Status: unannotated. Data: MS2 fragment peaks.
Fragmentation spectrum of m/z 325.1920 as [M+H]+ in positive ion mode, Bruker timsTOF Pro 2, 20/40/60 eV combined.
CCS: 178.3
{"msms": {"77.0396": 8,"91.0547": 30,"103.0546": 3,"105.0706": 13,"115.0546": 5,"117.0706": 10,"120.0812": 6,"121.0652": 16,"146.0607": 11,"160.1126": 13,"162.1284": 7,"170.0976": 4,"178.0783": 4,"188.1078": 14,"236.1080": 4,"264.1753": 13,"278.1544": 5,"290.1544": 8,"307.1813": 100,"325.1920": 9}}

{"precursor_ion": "C20H25N2O2+", "neutral_losses": "H2O (water) to 307.1813", "formula": "C20H24N2O2", "smiles": "O=C(NCc1cccc(CO)c1)N1CCCC(c2ccccc2)C1"}
